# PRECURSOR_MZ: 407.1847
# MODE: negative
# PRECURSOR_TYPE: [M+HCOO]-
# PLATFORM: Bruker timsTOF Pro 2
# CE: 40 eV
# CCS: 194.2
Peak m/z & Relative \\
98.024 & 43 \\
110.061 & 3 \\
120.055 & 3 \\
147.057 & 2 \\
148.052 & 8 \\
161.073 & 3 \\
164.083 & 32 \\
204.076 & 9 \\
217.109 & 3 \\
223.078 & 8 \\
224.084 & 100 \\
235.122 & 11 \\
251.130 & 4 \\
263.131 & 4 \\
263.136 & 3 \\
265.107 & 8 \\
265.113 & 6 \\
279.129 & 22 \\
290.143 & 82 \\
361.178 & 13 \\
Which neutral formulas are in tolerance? C17H23FN6O2 (-0.4 ppm), C19H26F4O2 (-1.1 ppm), C20H22N6O (+2.7 ppm), C10H28FN6O5P (+6.1 ppm); 53 CHNOPSFCl formulas within 10 ppm. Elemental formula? C17H23FN6O2. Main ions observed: 361.178 C17H22FN6O2-; 290.143 C14H17FN5O-; 263.131 C13H16FN4O-; 224.084 C10H11FN3O2-; 217.109 C11H13N4O-; 204.076 C10H10N3O2-; 164.083 C8H10N3O-; 98.024 C4H4NO2-. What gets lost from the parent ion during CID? CH2O2 (formic acid from the adduct) to 361.178. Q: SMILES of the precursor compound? C(F)Cn1cc(CNC(=O)C2CC(=O)N(CC)C2c2nccn2C)cn1.
